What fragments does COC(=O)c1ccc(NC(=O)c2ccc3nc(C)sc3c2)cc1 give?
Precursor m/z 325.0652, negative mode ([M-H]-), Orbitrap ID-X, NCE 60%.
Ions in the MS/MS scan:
strong (>30%): 148.022 [C8H6NS-]
medium (5-30%): 41.998 [CNO-] 92.050 [C6H6N-] 266.052 [C15H10N2OS-]
weak (<5%): 117.022 [C7H3NO-] 118.029 [C7H4NO-] 122.024 176.035 [C9H6NO3-]
